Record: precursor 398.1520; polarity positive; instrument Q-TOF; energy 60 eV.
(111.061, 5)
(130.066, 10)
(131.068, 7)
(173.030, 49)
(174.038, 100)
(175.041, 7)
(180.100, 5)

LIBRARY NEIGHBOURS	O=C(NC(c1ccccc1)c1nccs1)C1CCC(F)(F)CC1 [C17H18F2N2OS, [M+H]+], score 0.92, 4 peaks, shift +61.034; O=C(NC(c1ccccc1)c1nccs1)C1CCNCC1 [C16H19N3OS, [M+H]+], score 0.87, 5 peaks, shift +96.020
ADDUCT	[M+H]+
FORMULA	C19H22F3N3OS
SMILES	O=C(CNC1CCCCC1C(F)(F)F)NC(c1ccccc1)c1nccs1
